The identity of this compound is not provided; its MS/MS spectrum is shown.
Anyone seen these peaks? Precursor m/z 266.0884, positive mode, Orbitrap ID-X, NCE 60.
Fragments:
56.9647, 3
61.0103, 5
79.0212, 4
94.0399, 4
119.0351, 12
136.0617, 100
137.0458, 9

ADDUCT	[M+H]+
FORMULA	C10H11N5O4
SMILES	Nc1ncnc2c1ncn2C(C=O)OC(C=O)CO
NAME	Adenosine dialdehyde
